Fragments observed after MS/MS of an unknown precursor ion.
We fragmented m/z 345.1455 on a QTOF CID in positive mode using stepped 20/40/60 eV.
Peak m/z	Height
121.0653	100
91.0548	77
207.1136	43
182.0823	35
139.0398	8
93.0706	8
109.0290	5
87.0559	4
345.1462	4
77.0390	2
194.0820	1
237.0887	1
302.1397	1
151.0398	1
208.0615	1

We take [M+H]+, so the intact neutral weighs 345.1455 - 1.0073 = 344.1382 Da.
A 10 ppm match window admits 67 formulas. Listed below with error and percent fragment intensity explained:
C15H21FN2O6 -0.4 ppm, 100%
C11H20N8O3S +0.9 ppm, 100%
C18H20N2O5 +2.9 ppm, 100%
Fragment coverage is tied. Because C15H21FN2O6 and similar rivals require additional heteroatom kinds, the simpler C18H20N2O5 is chosen (+2.9 ppm; RDBE 10).
Candidate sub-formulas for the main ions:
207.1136 C11H15N2O2+, loss of C7H6O3
182.0823 C9H12NO3+, loss of C9H9NO2
139.0398 C7H7O3+, loss of C11H14N2O2
121.0653 C8H9O+, loss of C10H12N2O4
109.0290 C6H5O2+, loss of C12H16N2O3
93.0706 C7H9+, loss of C11H12N2O5
91.0548 C7H7+, loss of C11H14N2O5; benzyl/tropylium
87.0559 C3H7N2O+, loss of C15H14O4
Fragments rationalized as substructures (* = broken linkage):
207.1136 *CCNC(=O)NCc1ccccc1OC
182.0823 *NCCOc1ccc2c(c1)OCO2
139.0398 *Oc1ccc2c(c1)OCO2
121.0653 *Cc1ccccc1OC
Annotation: COc1ccccc1CNC(=O)NCCOc1ccc2c(c1)OCO2, C18H20N2O5
